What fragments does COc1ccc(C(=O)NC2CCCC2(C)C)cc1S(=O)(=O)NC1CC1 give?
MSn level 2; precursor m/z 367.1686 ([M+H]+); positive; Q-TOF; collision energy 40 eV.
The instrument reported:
79.0550|28 <C6H7+>
103.0187|43 <C7H3O+>
107.0499|50 <C7H7O+>
120.0450|40 <C7H6NO+>
122.0607|22 <C7H8NO+>
150.0557|27 <C8H8NO2+>
166.0505|64
214.0179|100 <C8H8NO4S+>
CCS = 192.8
